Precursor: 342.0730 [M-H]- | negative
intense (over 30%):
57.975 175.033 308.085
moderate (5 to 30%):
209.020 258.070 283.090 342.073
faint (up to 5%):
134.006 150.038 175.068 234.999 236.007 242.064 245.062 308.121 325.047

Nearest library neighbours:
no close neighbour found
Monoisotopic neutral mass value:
343.0813
Molecular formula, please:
C17H17N3OS2
Connectivity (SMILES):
CC1=C(C(=O)Nc2ccccc2C)C(c2cccs2)NC(=S)N1
Instrument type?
Orbitrap ID-X
Which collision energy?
20% (normalized)
